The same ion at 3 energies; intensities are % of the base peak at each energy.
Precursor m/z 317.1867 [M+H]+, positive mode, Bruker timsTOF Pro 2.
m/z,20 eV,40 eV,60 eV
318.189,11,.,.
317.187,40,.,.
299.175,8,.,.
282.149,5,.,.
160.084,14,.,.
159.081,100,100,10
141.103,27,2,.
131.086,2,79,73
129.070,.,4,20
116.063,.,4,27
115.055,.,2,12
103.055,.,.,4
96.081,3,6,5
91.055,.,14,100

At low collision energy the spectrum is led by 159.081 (C11H11O+); at high energy, 91.055 (C7H7+) takes over.
What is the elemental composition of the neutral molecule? C18H24N2O3. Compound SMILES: NC(=O)CC1(O)CCCN(C(=O)c2cccc3c2CCCC3)C1. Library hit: 2-[3-hydroxy-1-(5,6,7,8-tetrahydronaphthalene-1-carbonyl)piperidin-3-yl]acetamide.
